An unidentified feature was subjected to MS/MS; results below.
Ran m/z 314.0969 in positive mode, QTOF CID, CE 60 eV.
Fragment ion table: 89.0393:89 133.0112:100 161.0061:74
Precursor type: [M+H]+. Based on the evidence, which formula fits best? C16H15N3O2S. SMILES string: O=C(c1cc2ccccc2s1)N1CCCCC1c1ncon1.
